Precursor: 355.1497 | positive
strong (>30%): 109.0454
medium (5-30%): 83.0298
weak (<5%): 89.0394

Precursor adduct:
[M+H]+
Neutral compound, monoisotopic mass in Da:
354.1413
Candidate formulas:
C12H27ClN6S2 (-0.8 ppm), C12H18F4N6O2 (-0.9 ppm), C11H19N10O2P (-1.6 ppm), C17H23FN2O3S (+3.1 ppm), C20H22N2O2S (+6.3 ppm); 75 CHNOPSFCl formulas within 10 ppm
Identify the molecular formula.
C17H23FN2O3S
Any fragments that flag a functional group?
109.0454 = fluorobenzyl
Equivalents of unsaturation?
7
Identify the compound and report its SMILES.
O=C(CS(=O)(=O)C1CC1)N1CCCN(Cc2ccc(F)cc2)CC1
Instrument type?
Bruker timsTOF Pro 2
Energy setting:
60 eV
CCS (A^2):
177.0
